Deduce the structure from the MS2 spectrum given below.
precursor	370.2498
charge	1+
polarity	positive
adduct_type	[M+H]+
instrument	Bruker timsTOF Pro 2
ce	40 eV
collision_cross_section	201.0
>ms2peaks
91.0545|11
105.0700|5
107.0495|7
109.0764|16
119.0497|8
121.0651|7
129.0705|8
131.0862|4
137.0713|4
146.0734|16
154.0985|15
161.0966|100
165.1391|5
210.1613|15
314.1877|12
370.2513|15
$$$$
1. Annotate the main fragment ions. 161.0966 C11H13O+; 146.0734 C8H8N3+; 109.0764 C6H9N2+
2. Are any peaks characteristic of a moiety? 91.0545 = benzyl/tropylium
3. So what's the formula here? C22H31N3O2
4. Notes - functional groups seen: amide, methoxy, benzene ring, pyrazole
5. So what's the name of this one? N-[cyclopropyl(4-methoxyphenyl)methyl]-2-[3,5-dimethyl-1-(2-methylpropyl)-1H-pyrazol-4-yl]acetamide
6. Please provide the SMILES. COc1ccc(C(NC(=O)Cc2c(C)nn(CC(C)C)c2C)C2CC2)cc1
